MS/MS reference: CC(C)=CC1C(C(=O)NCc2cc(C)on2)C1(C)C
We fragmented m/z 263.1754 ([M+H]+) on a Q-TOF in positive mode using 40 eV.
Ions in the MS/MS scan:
79.0553	32	C6H7+
81.0709	100	C6H9+
93.0708	9	C7H9+
95.0865	33	C7H11+
96.0451	38	C5H6NO+
109.0655	14	C7H9O+
109.1014	15	C8H13+
123.1173	53	C9H15+
